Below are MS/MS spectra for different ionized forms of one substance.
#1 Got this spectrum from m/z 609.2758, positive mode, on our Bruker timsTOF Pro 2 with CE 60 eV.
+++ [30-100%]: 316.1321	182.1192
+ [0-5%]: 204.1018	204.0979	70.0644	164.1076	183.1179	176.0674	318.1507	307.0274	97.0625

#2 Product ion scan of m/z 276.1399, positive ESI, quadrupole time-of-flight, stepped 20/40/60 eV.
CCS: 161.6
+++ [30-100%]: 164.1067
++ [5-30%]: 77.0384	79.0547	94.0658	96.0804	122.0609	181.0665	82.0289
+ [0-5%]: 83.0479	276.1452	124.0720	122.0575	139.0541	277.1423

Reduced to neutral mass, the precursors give 293.1433 from 609.2758 as [2M+Na]+; 293.1432 from 276.1399 as [M+H-H2O]+.
Question: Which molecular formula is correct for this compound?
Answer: C16H20FNO3
Question: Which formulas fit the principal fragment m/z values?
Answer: from the [2M+Na]+ precursor, 316.1321 C16H20FNNaO3+; 204.1018 C12H14NO2+
Question: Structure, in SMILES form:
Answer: O=C(CCCOc1ccccc1F)N1CC(O)C2(CC2)C1
